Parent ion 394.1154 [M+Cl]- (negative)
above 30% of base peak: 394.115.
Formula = C16H20F3N3O3
Precursor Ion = C16H20ClF3N3O3-
Instrument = Orbitrap ID-X
Collision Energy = 20% (normalized)
